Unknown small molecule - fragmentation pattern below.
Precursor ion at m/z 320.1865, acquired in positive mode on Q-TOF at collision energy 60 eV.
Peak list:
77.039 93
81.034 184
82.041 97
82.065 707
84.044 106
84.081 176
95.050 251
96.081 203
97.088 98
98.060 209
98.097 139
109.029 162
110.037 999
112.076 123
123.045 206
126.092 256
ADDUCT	[M+H]+
NEUTRAL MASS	319.1784
FORMULA	C18H25NO4
RDBE	7
SMILES	CCCOc1ccc(OCC(=O)N2CCC3(CCOC3)C2)cc1
